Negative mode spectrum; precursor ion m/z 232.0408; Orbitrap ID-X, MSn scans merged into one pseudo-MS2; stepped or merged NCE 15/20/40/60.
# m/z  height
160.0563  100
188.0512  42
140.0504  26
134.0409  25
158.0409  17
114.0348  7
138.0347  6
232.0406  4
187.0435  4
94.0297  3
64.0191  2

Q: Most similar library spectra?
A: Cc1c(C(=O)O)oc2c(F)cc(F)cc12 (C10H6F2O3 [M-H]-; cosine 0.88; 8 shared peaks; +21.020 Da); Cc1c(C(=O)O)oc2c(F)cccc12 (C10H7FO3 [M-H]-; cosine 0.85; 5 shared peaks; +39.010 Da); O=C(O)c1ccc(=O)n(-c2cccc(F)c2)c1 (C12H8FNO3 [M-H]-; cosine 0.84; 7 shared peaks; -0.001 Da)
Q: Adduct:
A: [M-H]-
Q: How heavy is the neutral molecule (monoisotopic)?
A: 233.0488
Q: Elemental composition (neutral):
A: C12H8FNO3
Q: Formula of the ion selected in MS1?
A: C12H7FNO3-
Q: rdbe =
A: 9
Q: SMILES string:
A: c1(=O)ccc(C(=O)O)cn1-c1ccc(F)cc1
